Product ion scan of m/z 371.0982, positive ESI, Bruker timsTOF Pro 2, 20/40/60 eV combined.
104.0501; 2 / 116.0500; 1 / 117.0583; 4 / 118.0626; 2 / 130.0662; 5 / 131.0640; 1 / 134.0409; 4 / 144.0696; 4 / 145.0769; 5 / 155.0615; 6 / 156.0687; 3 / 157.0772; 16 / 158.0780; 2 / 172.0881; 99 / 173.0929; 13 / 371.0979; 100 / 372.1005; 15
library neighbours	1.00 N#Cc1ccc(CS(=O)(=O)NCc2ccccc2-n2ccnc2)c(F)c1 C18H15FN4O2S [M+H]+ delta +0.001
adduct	[M+H]+
neutral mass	370.0900
formula	C18H15FN4O2S
fragments	134.0409 C8H5FN+
groups	nitrile, sulfonamide, benzene ring, imidazole, aryl fluoride
smiles	N#Cc1ccc(F)c(CS(=O)(=O)NCc2ccccc2-n2ccnc2)c1
